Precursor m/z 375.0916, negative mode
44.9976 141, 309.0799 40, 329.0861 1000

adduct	[M+HCOO]-
formula	C18H16ClFN2O
groups	amide; benzene ring; indole; aryl fluoride; aryl chloride
smiles	O=C(CCc1ccc2[nH]ccc2c1)NCc1ccc(F)c(Cl)c1
name	N-[(3-CHLORO-4-FLUOROPHENYL)METHYL]-3-(1H-INDOL-5-YL)PROPANAMIDE
instrument	Orbitrap ID-X
collision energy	NCE 20%
